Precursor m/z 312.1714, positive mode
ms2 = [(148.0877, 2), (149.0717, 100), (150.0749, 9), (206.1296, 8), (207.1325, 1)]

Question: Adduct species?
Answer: [M+H]+
Question: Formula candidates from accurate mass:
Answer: C13H24F3N3S (-0.6 ppm), C18H21N3O2 (+2.4 ppm), C15H25ClF3N (+4.4 ppm), C10H25N5O4S (+4.5 ppm), C12H23F2N3O4 (-4.9 ppm); 24 CHNOPSFCl formulas within 10 ppm
Question: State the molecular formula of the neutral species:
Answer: C18H21N3O2
Question: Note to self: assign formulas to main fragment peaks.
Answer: 206.1296 C11H16N3O+, 149.0717 C8H9N2O+
Question: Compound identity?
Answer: 2-methyl-4-{4H,5H,6H,7H-pyrazolo[1,5-a]pyridine-2-carbonyl}-2,3,4,5-tetrahydro-1,4-benzoxazepine
Question: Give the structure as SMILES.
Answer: CC1CN(C(=O)c2cc3n(n2)CCCC3)Cc2ccccc2O1
Question: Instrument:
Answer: Bruker timsTOF Pro 2
Question: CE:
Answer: 40 eV
Question: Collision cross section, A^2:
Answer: 172.6
